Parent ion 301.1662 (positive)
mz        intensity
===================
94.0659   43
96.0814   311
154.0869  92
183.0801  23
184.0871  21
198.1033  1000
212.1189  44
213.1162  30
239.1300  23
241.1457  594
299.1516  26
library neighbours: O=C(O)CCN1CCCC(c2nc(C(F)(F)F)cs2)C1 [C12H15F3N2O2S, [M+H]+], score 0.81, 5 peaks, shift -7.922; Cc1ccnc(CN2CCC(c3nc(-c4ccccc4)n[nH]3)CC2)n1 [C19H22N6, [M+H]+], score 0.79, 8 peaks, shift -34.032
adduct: [M+H]+
candidate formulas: C16H20N4O2 (+1.0 ppm), C9H20N10S (-1.3 ppm), C14H25N2O3P (-4.5 ppm), C12H16N10 (+9.9 ppm), C16H25FO2S (+10.0 ppm); 27 CHNOPSFCl formulas within 10 ppm
formula: C16H20N4O2
fragments: 241.1457 C14H17N4+; 212.1189 C13H14N3+; 198.1033 C12H12N3+; 154.0869 C8H12NO2+; 96.0814 C6H10N+
name: 3-[4-(3-phenyl-1H-1,2,4-triazol-5-yl)piperidin-1-yl]propanoic acid
smiles: O=C(O)CCN1CCC(c2nc(-c3ccccc3)n[nH]2)CC1
instrument: Bruker timsTOF Pro 2
collision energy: 40 eV
ccs: 169.3
